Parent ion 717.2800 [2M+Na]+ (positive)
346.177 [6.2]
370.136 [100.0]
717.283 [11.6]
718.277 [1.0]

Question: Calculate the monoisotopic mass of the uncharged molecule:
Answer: 347.1457
Question: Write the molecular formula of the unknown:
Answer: C15H20F3N3O3
Question: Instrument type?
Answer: Bruker timsTOF Pro 2
Question: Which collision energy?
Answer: 20 eV
Question: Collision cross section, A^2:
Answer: 258.1
